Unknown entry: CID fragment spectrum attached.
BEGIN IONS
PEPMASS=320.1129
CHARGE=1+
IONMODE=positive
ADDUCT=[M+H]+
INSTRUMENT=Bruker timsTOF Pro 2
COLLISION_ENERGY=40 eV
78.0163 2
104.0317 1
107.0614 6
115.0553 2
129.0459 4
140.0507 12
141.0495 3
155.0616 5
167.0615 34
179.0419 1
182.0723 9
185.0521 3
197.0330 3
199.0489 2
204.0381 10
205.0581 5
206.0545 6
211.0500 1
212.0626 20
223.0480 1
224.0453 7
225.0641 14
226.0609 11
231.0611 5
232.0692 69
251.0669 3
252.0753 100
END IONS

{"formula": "C15H12F3N5", "smiles": "C1C(n2cccn2)CN1c1nc(C(F)(F)F)nc2ccccc12"}
